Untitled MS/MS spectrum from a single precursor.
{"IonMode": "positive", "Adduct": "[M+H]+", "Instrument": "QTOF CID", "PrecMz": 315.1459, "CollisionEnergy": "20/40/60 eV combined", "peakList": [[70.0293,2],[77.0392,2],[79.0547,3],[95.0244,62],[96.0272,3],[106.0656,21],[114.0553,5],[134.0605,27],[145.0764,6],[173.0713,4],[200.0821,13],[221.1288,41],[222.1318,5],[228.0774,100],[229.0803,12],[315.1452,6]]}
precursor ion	C16H19N4O3+
formula	C16H18N4O3
groups	amide; benzene ring; morpholine; imidazole
smiles	N1(C(=O)c2cc(NC(=O)c3cnc[nH]3)ccc2C)CCOCC1
